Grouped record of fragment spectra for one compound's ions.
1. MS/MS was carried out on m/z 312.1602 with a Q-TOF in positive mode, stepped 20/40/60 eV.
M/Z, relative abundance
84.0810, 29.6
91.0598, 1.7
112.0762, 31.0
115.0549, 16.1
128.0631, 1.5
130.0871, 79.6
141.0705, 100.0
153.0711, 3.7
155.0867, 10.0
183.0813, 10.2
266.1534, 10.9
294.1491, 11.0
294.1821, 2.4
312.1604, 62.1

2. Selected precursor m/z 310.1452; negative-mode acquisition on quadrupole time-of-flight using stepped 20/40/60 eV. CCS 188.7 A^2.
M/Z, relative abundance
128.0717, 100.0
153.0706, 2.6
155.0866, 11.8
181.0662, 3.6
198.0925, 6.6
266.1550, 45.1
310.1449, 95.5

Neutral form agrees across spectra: 311.1529 from 312.1602 as [M+H]+; 311.1525 from 310.1452 as [M-H]-.
1. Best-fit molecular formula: C19H21NO3
2. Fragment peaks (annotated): from the [M-H]- precursor, 266.1550 C18H20NO-, 198.0925 C13H12NO-, 181.0662 C13H9O-, 155.0866 C12H11-, 128.0717 C6H10NO2-
3. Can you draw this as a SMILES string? c12ccccc1cc(CCC(=O)N1CCCC(C(=O)O)C1)cc2
